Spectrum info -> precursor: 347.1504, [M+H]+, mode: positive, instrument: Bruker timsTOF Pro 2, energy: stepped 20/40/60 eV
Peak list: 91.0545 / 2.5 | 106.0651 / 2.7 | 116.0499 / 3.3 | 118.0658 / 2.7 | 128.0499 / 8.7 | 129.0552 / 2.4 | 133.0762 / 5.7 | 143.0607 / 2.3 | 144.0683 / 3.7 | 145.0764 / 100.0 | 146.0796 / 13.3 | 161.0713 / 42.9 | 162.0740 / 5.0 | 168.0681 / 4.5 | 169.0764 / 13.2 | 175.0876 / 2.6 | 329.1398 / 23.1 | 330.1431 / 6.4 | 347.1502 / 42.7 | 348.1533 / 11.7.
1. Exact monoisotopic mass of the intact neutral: 346.1430
2. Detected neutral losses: H2O (water) to 329.1398
3. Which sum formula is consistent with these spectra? C20H18N4O2
4. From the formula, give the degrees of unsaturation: 14
5. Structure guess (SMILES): Cc1[nH]c(=O)c(C#N)c(C)c1CCC(=O)Nc1cccc2cccnc12
